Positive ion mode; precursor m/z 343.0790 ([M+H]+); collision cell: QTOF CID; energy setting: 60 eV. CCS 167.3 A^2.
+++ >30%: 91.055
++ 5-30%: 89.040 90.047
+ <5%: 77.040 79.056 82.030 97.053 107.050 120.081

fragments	97.053 C5H7NO+; 91.055 C7H7+; 90.047 C7H6+; 89.040 C7H5+
formula	C14H18N2O4S2
rdbe	7
groups	sulfonamide; benzene ring
smiles	Cc1cc(CS(=O)Cc2cccc(S(=O)(=O)N(C)C)c2)no1
